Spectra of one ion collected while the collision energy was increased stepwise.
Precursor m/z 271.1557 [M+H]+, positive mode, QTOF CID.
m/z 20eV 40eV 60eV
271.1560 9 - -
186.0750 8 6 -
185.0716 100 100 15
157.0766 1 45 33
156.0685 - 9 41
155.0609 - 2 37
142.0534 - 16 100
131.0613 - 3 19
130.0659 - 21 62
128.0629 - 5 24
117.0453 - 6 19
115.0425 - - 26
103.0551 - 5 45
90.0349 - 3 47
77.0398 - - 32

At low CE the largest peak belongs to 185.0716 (C11H9N2O+); by high CE, 142.0534 (C9H6N2+) is largest.
Fragments	185.0716 C11H9N2O+, 157.0766 C10H9N2+, 156.0685 C10H8N2+, 155.0609 C10H7N2+, 142.0534 C9H6N2+, 131.0613 C8H7N2+, 130.0659 C9H8N+, 115.0425 C8H5N+
Formula	C15H18N4O
Smiles	C(=O)(c1ccc(-n2cc(C)cn2)cc1)N1CCC(N)C1
